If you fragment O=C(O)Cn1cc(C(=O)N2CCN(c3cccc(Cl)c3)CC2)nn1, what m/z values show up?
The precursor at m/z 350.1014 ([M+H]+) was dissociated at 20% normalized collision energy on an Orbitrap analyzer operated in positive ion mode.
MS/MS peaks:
Big peaks, over 30%: m/z 128.0339 / 195.0683 / 197.0839
Mid-size peaks, 5 to 30%: m/z 82.0284 / 100.0390 / 126.0182 / 221.0475
Small peaks, up to 5%: m/z 166.0416
